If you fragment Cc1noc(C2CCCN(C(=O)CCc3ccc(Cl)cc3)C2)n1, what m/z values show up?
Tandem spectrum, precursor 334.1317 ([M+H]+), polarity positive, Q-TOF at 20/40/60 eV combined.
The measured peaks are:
High (above 30% of base peak): 168.114, 334.133, 125.016, 139.087 | Mid (5-30%): 139.032, 103.055, 84.081 | Low (below 5%): 82.065, 151.087, 125.071, 112.076, 77.039, 89.039
